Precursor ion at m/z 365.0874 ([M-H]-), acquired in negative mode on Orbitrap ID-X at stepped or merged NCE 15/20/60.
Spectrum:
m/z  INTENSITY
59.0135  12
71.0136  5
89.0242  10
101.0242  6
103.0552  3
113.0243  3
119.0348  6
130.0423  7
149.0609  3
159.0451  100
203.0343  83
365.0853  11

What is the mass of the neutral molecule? 366.0951. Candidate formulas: C11H19FN6O3S2 (+0.7 ppm), C17H18O9 (-1.1 ppm), C12H17F6N2O2P (+4.1 ppm); 73 CHNOPSFCl formulas within 5 ppm. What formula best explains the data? C17H18O9. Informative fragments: 113.0243 = hexuronic-acid or hexose ring fragment; 59.0135 = acetate or sugar cross-ring ion. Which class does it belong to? Organooxygen compounds / Carbohydrates and carbohydrate conjugates. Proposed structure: O=C(O)C=Cc1ccc2occc2c1OC1OC(CO)C(O)C(O)C1O.
